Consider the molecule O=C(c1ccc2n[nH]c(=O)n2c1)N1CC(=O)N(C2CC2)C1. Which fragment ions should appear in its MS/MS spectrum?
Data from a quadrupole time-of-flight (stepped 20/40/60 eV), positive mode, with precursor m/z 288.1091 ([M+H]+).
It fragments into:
mz_values <- c(78.0347, 134.0360, 135.0464, 162.0305, 164.0461, 191.0572, 219.0521, 288.1098)
intensity_values <- c(0.13, 0.21, 0.11, 0.44, 0.07, 1.00, 0.15, 0.32)
